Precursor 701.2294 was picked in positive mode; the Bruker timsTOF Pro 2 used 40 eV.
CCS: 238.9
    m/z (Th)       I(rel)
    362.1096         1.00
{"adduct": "[2M+Na]+", "formula": "C16H16F3N3O2", "precursor_ion": "C32H32F6N6NaO4+", "rdbe": "9"}
